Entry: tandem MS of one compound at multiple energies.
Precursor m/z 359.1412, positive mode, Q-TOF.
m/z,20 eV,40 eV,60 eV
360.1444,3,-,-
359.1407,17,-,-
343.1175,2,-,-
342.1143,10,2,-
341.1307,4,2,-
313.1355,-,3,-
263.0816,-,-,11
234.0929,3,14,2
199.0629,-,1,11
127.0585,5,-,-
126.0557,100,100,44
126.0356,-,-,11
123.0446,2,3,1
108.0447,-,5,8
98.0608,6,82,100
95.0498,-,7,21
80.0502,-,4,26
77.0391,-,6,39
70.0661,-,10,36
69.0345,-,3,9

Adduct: [M+H]+
Fragments: 263.0816 C16H11N2O2+; 234.0929 C13H13FNO2+; 199.0629 C12H9NO2+; 126.0356 C6H5FNO+; 98.0608 C5H8NO+; 77.0391 C6H5+; 70.0661 C4H8N+
Formula: C19H19FN2O4
Smiles: COc1ccccc1Oc1ccc(NC(=O)C2CCNC(=O)C2)cc1F
